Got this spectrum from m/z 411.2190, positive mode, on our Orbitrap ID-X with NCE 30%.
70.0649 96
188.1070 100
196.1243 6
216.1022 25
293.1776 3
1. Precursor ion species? [M+H]+
2. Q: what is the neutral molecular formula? C23H27FN4O2
3. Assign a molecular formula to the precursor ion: C23H28FN4O2+
4. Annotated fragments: 216.1022 C13H14NO2+; 196.1243 C10H15FN3+; 188.1070 C12H14NO+; 70.0649 C4H8N+
5. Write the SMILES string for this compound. C(C(=O)N1CCCC1C(=O)N1CCCN(c2ncccc2F)CC1)c1ccccc1
